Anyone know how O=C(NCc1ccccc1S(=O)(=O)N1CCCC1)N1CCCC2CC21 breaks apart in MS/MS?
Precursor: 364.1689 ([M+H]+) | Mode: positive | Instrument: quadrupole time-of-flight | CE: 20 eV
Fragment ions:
[(98.097, 993); (124.076, 66); (155.017, 22); (224.075, 213); (267.080, 179); (293.096, 1000); (295.094, 73); (364.169, 124)]
Ion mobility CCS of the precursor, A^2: 182.4
